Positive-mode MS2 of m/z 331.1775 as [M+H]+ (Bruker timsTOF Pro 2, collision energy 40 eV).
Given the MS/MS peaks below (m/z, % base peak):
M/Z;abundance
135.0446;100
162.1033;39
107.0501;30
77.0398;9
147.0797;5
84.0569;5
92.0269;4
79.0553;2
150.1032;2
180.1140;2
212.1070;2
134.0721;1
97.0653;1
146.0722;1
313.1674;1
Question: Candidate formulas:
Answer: C17H22N4O3 (+3.1 ppm), C14H26ClF3N2O (+5.0 ppm), C13H26F3N2O2P (+5.5 ppm), C14H23F5N2O (-8.6 ppm); 38 CHNOPSFCl formulas within 10 ppm
Question: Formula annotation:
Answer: C17H22N4O3
Question: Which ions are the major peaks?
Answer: 162.1033 C9H12N3+, 135.0446 C8H7O2+, 107.0501 C7H7O+, 84.0569 C3H6N3+, 77.0398 C6H5+
Question: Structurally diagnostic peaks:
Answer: 135.0446 = methylenedioxybenzyl or methoxybenzoyl, 77.0398 = phenyl
Question: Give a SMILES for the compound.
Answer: COc1cccc(C(=O)NCC2CC(c3nncn3C)CC2O)c1
